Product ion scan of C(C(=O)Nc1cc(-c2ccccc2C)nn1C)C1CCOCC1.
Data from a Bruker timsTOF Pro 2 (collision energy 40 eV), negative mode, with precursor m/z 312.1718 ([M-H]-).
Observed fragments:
  95.051; 3
  125.061; 3
  171.081; 51
  184.089; 14
  186.104; 100
  198.068; 8
  294.161; 2
  312.172; 33
Ion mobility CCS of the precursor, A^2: 186.9
